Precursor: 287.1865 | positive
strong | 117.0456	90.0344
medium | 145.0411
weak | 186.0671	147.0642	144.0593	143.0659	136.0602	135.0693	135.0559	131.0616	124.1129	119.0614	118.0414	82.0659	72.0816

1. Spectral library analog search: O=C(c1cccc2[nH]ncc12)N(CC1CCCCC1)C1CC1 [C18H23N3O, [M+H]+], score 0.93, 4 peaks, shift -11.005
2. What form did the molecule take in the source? [M+H]+
3. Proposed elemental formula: C16H22N4O
4. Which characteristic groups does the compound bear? amide; tertiary amine; benzene ring; piperidine; pyrazole
5. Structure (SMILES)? CCN1CCCC(CNC(=O)c2cccc3[nH]ncc23)C1
6. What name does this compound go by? N-[(1-ethylpiperidin-3-yl)methyl]-1H-indazole-4-carboxamide
7. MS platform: Bruker timsTOF Pro 2
8. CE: 60 eV
9. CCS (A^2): 175.8
